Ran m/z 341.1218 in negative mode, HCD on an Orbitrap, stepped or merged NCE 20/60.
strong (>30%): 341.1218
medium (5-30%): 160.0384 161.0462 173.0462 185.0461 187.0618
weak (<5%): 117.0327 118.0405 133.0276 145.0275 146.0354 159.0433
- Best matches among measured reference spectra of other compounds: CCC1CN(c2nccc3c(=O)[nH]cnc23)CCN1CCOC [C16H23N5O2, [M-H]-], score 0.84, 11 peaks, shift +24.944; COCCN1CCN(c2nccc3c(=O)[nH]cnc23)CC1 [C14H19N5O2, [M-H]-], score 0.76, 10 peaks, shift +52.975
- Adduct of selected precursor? [M-H]-
- Which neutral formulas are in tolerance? C18H16F2N4O (-0.4 ppm), C8H14F4N10O (+0.8 ppm), C15H23ClN4OS (+2.8 ppm), C13H16F6N4 (+3.4 ppm), C17H20F2O5 (+3.5 ppm); 35 CHNOPSFCl formulas within 5 ppm
- What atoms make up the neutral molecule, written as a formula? C18H16F2N4O
- Groups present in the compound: benzene ring; pyridine; piperidine; pyrimidine; aryl fluoride
- Top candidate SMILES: O=c1[nH]cnc2c(N3CCC(c4ccc(F)c(F)c4)CC3)nccc12
